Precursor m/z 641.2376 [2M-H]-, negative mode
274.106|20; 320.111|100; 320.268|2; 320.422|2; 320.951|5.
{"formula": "C16H19NO6", "fragments": "320.111 C16H18NO6-", "groups": "carboxylic acid; amide; alcohol; benzene ring", "smiles": "CC(O)(CNC(=O)C1CC1c1ccc2c(c1)OCCO2)C(=O)O", "instrument": "Bruker timsTOF Pro 2", "collision_energy": "40 eV", "ccs": "230.2"}
